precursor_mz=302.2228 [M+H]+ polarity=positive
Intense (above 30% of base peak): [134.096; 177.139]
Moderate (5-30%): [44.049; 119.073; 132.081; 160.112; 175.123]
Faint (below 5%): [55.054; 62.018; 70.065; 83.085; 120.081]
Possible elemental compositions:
C18H27N3O (+0.4 ppm), C8H25F2N9O (+1.7 ppm), C15H28FN3O2 (-3.4 ppm), C13H27F4N3 (+4.7 ppm)
Candidate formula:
C18H27N3O
Main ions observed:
177.139 C11H17N2+; 134.096 C9H12N+; 119.073 C8H9N+
Compound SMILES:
Cc1cccc(N2CCN(C(=O)NC3CCCCC3)CC2)c1
MS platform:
Orbitrap ID-X
Collision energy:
NCE 60%
